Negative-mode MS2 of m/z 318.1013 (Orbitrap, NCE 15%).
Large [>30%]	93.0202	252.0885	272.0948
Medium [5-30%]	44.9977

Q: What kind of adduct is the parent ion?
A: [M+HCOO]-
Q: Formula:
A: C13H12FN5O
Q: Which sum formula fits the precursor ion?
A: C14H13FN5O3-
Q: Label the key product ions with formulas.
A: 272.0948 C13H11FN5O-, 252.0885 C13H10N5O-, 93.0202 C3HN4-
Q: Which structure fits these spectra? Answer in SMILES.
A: CN(Cc1ccccc1F)C(=O)Cn1cnc(C#N)n1
